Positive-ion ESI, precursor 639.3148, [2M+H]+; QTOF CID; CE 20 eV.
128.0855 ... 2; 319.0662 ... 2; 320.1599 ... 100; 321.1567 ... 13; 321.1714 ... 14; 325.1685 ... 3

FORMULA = C16H21N3O4
GROUPS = amide, alcohol, pyridine, piperidine
SMILES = NC(=O)C1(O)CCCN(C(=O)c2cc3c([nH]c2=O)CCCC3)C1
NAME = 3-hydroxy-1-(2-oxo-1,2,5,6,7,8-hexahydroquinoline-3-carbonyl)piperidine-3-carboxamide
